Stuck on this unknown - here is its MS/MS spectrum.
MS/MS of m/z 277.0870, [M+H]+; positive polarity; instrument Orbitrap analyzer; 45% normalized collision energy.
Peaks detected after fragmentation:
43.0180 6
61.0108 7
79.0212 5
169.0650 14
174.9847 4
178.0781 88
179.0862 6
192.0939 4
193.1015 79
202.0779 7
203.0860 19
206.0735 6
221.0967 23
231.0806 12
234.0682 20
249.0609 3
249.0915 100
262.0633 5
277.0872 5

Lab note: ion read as [M+H]+, so M = 277.0870 - 1.0073 = 276.0797 Da.
19 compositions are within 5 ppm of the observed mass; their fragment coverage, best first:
C9H14FN4O3P +3.5 ppm, 95%
C18H12O3 +3.9 ppm, 95%
C7H17FN2O6S +2.1 ppm, 85%
C10H14ClFN4O2 +2.9 ppm, 66%
Result: C18H12O3 (+3.9 ppm, RDBE 13). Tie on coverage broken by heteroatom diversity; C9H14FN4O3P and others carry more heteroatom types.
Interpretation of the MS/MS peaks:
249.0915 C17H13O2+, loss of carbon monoxide (CO)
234.0682 C16H10O2+, loss of C2H3O
221.0967 C16H13O+, loss of C2O2
193.1015 C15H13+, loss of C3O3
178.0781 C14H10+, loss of C4H3O3
For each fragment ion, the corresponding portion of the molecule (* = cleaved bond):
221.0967 *c1c(C)coc1-c1ccc2c(C)cccc2c1*
What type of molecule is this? Lipids and lipid-like molecules > Prenol lipids > Diterpenoids
Hit: Tanshinone I, C18H12O3, Cc1coc2c1C(=O)C(=O)c1c-2ccc2c(C)cccc12
